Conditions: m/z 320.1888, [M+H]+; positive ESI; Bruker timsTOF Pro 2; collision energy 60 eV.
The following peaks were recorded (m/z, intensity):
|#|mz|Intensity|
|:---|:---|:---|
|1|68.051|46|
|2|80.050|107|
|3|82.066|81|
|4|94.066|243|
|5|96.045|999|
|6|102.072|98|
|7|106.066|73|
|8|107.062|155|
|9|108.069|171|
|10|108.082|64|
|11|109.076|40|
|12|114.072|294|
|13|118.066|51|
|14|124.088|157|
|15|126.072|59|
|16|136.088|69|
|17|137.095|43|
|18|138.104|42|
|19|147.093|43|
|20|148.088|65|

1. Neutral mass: 319.1808
2. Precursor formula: C16H23FN5O+
3. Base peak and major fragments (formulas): 114.072 C6H9FN+; 102.072 C5H9FN+; 96.045 C5H6NO+
4. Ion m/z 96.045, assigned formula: C5H6NO+
5. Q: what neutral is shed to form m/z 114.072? C10H14N4O
6. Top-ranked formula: C16H22FN5O
7. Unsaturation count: 8
8. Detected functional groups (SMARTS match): tertiary amine; aniline nitrogen; pyrrolidine; pyrimidine
9. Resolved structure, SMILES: o1nc(C)cc1CN1CC(F)CC1CNc1nc(C)ncc1C
